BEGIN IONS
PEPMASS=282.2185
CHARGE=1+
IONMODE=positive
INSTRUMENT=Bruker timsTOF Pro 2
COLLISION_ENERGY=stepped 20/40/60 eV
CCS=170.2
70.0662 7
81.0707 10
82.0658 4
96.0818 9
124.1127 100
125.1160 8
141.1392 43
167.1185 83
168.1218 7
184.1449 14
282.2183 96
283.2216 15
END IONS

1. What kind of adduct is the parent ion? [M+H]+
2. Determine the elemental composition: C15H27N3O2
3. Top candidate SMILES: CC(CO)(NC(=O)NC1CCN(C2CC2)CC1)C1CC1
